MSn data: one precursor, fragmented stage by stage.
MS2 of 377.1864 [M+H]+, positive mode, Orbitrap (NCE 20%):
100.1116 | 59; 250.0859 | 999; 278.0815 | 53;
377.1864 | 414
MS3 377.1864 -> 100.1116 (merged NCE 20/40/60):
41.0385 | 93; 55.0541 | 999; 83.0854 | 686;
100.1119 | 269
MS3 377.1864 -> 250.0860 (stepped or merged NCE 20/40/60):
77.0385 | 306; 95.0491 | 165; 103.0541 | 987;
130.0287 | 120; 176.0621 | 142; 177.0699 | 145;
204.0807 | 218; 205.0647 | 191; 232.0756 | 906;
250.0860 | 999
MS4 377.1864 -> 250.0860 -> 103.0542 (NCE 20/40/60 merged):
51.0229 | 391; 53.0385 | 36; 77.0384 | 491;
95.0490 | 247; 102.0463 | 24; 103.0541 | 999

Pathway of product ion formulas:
C23H25N2O3+ -(C17H11NO3)-> C6H14N+
C23H25N2O3+ -(C7H13NO)-> C16H12NO2+ -(C8H5NO2)-> C8H7+
{"formula": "C23H24N2O3", "smiles": "O=C(NC1CCCCC1)C(Cc1ccccc1)N1C(=O)c2ccccc2C1=O"}
